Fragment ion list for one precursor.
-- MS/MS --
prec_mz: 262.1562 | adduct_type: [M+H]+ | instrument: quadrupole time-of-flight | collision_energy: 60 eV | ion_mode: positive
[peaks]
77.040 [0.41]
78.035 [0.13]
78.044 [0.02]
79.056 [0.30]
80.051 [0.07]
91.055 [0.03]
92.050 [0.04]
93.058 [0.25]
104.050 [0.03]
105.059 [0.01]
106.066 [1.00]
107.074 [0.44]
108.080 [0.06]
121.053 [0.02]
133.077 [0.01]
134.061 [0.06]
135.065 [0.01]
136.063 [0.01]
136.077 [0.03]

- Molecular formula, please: C14H19N3O2
- Inferred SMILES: CCc1cncc(C(=O)N2CCNC(=O)C2CC)c1
